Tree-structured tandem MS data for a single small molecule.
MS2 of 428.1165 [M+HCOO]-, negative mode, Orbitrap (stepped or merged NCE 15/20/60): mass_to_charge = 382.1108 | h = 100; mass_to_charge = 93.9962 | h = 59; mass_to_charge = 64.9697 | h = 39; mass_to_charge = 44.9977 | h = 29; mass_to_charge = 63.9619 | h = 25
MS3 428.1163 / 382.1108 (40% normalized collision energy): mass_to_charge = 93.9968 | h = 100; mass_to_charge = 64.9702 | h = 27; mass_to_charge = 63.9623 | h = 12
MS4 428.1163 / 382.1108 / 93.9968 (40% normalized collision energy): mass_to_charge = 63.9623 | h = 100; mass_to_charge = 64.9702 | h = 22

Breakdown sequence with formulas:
C17H23ClN5O4S-, minus CH2O2 gives C16H21ClN5O2S-, minus C15H17ClN4 gives CH4NO2S-
Q: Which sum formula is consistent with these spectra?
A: C16H22ClN5O2S
Q: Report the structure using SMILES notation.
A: CNS(=O)(=O)C1CCN(Cc2nnc(-c3ccc(Cl)cc3)n2C)CC1
